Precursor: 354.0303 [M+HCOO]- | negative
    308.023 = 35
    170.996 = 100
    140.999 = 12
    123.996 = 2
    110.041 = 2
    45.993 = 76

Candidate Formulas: C13H9ClFN3O3 (+1.5 ppm), C11H11ClF3N3S (+2.2 ppm), C10H10ClF2N3O4 (-2.2 ppm), C11H8FN5O3S (-3.5 ppm); 34 CHNOPSFCl formulas within 5 ppm
Formula: C13H9ClFN3O3
Precursor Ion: C14H10ClFN3O5-
Fragments: 308.023 C13H8ClFN3O3-; 170.996 C6H4ClN2O2-; 45.993 NO2-
Groups: nitro; urea; benzene ring; aryl fluoride; aryl chloride
Smiles: c1cc(NC(=O)Nc2ccc(Cl)c([N+](=O)[O-])c2)ccc1F
Name: DTHIB
Instrument: Orbitrap ID-X, MSn scans merged into one pseudo-MS2
Collision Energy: NCE 15/20/40/60 merged
